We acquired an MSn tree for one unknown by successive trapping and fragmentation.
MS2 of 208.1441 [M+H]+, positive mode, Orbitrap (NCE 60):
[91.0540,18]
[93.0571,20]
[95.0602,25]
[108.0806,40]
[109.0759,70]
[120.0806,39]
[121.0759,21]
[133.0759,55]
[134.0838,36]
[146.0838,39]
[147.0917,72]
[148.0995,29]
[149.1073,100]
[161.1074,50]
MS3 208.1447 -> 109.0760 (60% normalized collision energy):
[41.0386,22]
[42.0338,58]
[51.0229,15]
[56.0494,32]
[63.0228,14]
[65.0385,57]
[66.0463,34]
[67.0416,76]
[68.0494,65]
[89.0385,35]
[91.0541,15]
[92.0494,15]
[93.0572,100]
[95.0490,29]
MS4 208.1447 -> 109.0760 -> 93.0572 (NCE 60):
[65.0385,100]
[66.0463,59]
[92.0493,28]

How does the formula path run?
C11H18N3O+ -(C5H9NO)-> C6H9N2+ -(H2N)-> C6H7N+
{"formula": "C11H17N3O", "smiles": "Cn1cnc2c1CCNC21CCOCC1"}
